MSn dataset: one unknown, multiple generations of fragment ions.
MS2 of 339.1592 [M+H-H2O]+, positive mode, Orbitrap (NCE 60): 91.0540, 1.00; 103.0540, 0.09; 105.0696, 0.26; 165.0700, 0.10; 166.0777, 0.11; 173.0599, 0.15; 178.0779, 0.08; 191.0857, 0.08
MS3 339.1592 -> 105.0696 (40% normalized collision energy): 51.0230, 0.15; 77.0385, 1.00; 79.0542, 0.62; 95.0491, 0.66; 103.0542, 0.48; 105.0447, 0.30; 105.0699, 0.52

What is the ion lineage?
C21H23O4+ -(C13H14O4)-> C8H9+
What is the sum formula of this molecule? C21H24O5. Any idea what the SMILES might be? COc1cc(CCc2ccccc2)c(C(=O)O)c2c1CC(C(C)(C)O)O2.
